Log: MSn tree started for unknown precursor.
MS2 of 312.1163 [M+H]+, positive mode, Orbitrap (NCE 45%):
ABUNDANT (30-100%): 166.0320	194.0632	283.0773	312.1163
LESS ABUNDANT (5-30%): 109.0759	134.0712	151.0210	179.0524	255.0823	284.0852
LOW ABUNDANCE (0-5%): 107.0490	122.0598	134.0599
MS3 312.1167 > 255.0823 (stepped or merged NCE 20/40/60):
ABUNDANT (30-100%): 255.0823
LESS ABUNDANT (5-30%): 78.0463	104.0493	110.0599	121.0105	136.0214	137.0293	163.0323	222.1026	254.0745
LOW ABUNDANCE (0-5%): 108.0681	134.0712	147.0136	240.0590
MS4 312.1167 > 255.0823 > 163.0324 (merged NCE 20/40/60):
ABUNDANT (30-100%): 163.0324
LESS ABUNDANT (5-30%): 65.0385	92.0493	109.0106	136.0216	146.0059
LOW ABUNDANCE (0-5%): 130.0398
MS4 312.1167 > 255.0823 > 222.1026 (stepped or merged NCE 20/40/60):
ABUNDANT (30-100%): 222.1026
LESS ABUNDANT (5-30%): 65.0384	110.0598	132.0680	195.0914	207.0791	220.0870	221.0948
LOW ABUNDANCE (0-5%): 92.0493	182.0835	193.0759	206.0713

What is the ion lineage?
C17H18N3OS+ -(C3H5O)-> C14H13N3S+ -(C6H6N)-> C8H7N2S+
C17H18N3OS+ -(C3H5O)-> C14H13N3S+ -(HS)-> C14H12N3+
MolecularFormula: C17H17N3OS
Structure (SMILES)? CCOc1ccc(-c2csc(Nc3cc(C)ccn3)n2)cc1
